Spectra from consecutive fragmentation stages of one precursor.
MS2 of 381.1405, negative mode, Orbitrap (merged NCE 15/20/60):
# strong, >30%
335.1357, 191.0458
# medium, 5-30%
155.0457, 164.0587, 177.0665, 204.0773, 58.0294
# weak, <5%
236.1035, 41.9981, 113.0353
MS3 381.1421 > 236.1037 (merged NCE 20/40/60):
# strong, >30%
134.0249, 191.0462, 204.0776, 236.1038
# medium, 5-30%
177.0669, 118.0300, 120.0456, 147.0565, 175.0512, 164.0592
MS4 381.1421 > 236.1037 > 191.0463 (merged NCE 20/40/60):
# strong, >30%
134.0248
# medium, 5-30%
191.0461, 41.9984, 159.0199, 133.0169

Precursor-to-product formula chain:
C16H21N4O7- -(C5H7NO4)-> C11H14N3O3- -(C2H7N)-> C9H7N2O3-
Which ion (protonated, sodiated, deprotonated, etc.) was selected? [M+HCOO]-. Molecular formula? C15H20N4O5. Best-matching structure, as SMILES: CNC(=O)c1ccc(OC)c(NC(=O)CNC(=O)CNC(C)=O)c1.
